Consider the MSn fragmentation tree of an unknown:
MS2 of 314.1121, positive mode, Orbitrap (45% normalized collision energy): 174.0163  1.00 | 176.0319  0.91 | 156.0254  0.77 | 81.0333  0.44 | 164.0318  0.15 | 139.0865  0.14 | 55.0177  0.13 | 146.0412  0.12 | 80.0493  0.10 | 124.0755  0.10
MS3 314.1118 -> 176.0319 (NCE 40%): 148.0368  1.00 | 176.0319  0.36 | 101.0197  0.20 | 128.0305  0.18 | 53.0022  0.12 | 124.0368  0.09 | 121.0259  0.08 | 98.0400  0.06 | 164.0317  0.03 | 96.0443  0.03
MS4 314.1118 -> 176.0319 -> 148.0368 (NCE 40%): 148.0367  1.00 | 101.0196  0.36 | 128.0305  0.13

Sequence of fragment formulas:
C14H15F3N3O2+ -(C7H10N2O)-> C7H5F3NO+ -(CO)-> C6H5F3N+
1. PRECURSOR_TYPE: [M+H]+
2. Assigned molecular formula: C14H14F3N3O2
3. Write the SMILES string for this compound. c1ncc(C(=O)N2CCC3(CNC(=O)C3)C2)cc1C(F)(F)F
